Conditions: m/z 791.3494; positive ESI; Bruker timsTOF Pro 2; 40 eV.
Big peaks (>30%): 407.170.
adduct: [2M+Na]+
neutral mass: 384.1798
formula: C20H24N4O4
